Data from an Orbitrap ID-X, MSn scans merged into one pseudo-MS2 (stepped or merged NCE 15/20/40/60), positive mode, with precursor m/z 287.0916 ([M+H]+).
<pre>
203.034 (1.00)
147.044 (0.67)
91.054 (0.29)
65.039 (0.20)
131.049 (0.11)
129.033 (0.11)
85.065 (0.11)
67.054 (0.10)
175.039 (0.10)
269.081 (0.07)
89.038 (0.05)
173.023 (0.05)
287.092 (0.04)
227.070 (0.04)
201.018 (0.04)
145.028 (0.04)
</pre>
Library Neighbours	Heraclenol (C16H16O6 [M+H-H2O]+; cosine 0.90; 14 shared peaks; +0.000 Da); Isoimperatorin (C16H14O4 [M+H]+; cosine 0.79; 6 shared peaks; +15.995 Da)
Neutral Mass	286.0841
Candidate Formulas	C16H14O5 (+0.7 ppm), C10H7FN10 (+1.4 ppm), C10H20Cl2N2O3 (-2.7 ppm), C9H12ClFN8 (-5.0 ppm); 20 CHNOPSFCl formulas within 5 ppm
Formula	C16H14O5
Fragments	203.034 C11H7O4+; 85.065 C5H9O+; 65.039 C5H5+
Class	Coumarins and derivatives / Furanocoumarins
Np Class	Shikimates and Phenylpropanoids > Coumarins
Groups	benzene ring, furan, epoxide
Smiles	CC1(C)OC1COc1c2occc2cc2ccc(=O)oc12
Name	Heraclenin
